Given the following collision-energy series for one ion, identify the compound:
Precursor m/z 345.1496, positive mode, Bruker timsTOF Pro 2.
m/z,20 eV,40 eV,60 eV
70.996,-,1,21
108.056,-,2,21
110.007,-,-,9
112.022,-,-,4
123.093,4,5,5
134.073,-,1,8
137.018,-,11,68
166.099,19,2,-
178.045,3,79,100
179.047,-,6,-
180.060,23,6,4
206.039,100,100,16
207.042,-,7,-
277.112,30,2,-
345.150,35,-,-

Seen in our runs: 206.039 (C9H8N3OS+) tops the low-energy scan, 178.045 (C8H8N3S+) tops the high-energy scan.
What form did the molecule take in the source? [M+H]+. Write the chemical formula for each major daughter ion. 277.112 C13H17N4OS+, 206.039 C9H8N3OS+, 180.060 C8H10N3S+, 178.045 C8H8N3S+, 166.099 C8H12N3O+, 137.018 C6H5N2S+. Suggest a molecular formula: C16H20N6OS. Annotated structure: Cc1nc(-c2cnn(C)c2)sc1C(=O)NCC(C)Cn1cccn1. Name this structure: 4-methyl-2-(1-methyl-1H-pyrazol-4-yl)-N-[2-methyl-3-(1H-pyrazol-1-yl)propyl]-1,3-thiazole-5-carboxamide.
